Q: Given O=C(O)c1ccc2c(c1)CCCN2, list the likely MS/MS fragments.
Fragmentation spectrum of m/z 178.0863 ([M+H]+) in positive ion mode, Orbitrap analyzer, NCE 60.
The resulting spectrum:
m/z | RA
67.0539 | 0.04
77.0383 | 0.07
79.0539 | 0.09
86.0033 | 0.06
93.0570 | 0.04
94.0649 | 0.18
95.0489 | 0.14
104.0493 | 0.18
106.0649 | 0.18
117.0572 | 0.03
118.0649 | 0.04
122.0599 | 0.18
132.0807 | 0.06
150.0549 | 1.00
